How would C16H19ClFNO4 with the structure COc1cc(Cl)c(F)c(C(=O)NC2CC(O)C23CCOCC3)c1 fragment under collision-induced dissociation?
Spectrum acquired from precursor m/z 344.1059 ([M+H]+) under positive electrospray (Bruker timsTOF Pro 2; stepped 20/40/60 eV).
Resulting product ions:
93.0703:6 95.0295:16 96.0371:9 105.0703:12 123.0810:19 131.0060:8 143.9778:9 159.0011:20 186.9962:100 204.0227:25 326.0958:16 344.1063:22
